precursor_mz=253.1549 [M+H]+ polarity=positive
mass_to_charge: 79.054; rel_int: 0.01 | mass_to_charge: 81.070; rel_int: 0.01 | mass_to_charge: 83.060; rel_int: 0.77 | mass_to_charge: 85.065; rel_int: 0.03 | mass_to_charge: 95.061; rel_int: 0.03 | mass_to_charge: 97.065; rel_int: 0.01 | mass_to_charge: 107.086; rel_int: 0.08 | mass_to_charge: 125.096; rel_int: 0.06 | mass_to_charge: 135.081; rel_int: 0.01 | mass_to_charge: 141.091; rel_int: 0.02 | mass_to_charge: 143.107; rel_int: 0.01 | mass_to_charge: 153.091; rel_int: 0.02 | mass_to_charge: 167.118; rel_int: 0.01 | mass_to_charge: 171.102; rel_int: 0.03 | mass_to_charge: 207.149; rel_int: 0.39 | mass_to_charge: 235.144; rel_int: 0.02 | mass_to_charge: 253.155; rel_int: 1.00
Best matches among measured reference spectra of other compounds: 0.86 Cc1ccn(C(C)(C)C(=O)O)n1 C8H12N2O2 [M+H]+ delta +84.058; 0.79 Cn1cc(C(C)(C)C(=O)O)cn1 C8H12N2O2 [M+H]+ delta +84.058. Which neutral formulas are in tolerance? C13H20N2O3 (+0.9 ppm), C10H21FN2O4 (-3.6 ppm), C11H25O4P (-5.6 ppm), C12H25ClO3 (-6.3 ppm), C13H20F4 (-9.9 ppm); 10 CHNOPSFCl formulas within 10 ppm. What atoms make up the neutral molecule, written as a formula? C13H20N2O3. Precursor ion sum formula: C13H21N2O3+. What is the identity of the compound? 2-methyl-2-(4-methyl-1H-pyrazol-1-yl)-3-(oxan-4-yl)propanoic acid. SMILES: Cc1cnn(C(C)(CC2CCOCC2)C(=O)O)c1. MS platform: Bruker timsTOF Pro 2. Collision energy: 20 eV. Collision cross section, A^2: 157.1.
